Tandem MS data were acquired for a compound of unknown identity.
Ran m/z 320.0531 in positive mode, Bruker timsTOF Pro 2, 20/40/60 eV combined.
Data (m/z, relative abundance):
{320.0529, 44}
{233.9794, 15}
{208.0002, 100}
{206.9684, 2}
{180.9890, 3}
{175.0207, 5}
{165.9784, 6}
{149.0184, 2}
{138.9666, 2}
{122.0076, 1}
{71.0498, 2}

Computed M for [M+H]+: 320.0531 - 1.0073 = 319.0458
How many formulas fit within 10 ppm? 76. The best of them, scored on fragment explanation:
C8H10ClF4N5O2 -0.3 ppm, 100%
C10H10FN3O8 +2.0 ppm, 100%
C12H18NO3PS2 -2.3 ppm, 100%
C14H13N3O2S2 +2.8 ppm, 100%
Although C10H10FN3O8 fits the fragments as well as C14H13N3O2S2 does, the formula is C14H13N3O2S2 (+2.8 ppm, RDBE 10).
Fragment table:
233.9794 C9H4N3OS2+, loss of C5H10O
208.0002 C8H6N3S2+, loss of C6H8O2
Here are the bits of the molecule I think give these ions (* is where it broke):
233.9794 *C(=O)Nc1nc2ccc3scnc3c2s1
208.0002 *Nc1nc2ccc3scnc3c2s1
Formula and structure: C14H13N3O2S2; O=C(CC1CCCO1)Nc1nc2ccc3scnc3c2s1
